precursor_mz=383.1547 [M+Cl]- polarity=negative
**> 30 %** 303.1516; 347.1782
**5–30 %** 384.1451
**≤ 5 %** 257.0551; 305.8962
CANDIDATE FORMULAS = C19H25FN2O3 (+1.1 ppm), C16H30Cl2N4 (+1.6 ppm), C9H23F3N8O3 (+2.2 ppm), C19H28N2O2S (-5.3 ppm), C14H28N4O4S (+6.2 ppm); 38 CHNOPSFCl formulas within 10 ppm
FORMULA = C19H25FN2O3
FRAGMENTS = 347.1782 C19H24FN2O3-; 303.1516 C17H20FN2O2-
SMILES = CC(O)C(NC(=O)C1CC1)C(=O)NC1CCCC1c1ccc(F)cc1
NAME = 2-(cyclopropylformamido)-N-[2-(4-fluorophenyl)cyclopentyl]-3-hydroxybutanamide
INSTRUMENT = Bruker timsTOF Pro 2
COLLISION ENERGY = 20 eV
CCS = 184.8
